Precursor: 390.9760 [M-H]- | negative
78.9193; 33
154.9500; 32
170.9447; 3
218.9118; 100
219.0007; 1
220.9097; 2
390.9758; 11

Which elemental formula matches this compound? C16H13BrN2O3S. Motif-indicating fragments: 78.9193 = bromide. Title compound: 4-bromo-N-(3-methyl-5-phenyl-1,2-oxazol-4-yl)benzene-1-sulfonamide. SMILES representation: Cc1noc(-c2ccccc2)c1NS(=O)(=O)c1ccc(Br)cc1. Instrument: Bruker timsTOF Pro 2. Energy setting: stepped 20/40/60 eV. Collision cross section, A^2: 171.8.
